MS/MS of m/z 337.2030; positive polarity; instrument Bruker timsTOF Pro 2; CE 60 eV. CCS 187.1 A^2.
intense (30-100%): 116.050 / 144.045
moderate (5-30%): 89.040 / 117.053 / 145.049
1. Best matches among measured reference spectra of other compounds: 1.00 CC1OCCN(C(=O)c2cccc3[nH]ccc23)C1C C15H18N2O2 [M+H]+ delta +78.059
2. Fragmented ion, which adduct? [M+H]+
3. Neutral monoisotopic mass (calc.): 336.1950
4. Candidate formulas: C20H24N4O (+2.1 ppm), C13H21FN10 (+6.7 ppm), C14H29ClN4O3 (+8.6 ppm), C13H29N4O4P (+9.2 ppm); 25 CHNOPSFCl formulas within 10 ppm
5. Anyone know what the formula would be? C20H24N4O
6. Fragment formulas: 144.045 C9H6NO+, 116.050 C8H6N+
7. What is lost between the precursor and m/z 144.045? C11H19N3
8. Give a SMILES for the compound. CC(C)c1nccn1C1CCCN(C(=O)c2ccc3cc[nH]c3c2)C1
9. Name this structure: 6-{3-[2-(propan-2-yl)-1H-imidazol-1-yl]piperidine-1-carbonyl}-1H-indole
